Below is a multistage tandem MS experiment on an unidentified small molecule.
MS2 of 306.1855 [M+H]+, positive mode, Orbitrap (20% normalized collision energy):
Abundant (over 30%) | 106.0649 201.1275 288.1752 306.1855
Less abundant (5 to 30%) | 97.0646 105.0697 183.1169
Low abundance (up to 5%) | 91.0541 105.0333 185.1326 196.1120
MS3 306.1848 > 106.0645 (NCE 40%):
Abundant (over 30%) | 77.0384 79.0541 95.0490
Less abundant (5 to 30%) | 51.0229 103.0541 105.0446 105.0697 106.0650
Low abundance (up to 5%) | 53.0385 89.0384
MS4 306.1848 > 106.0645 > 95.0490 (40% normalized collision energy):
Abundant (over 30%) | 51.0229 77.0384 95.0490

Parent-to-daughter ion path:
C21H24NO+ -(C14H16O)-> C7H8N+
Which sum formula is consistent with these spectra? C21H23NO. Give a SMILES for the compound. CC12CCCC(=O)C1C(c1ccccc1)NC2c1ccccc1.
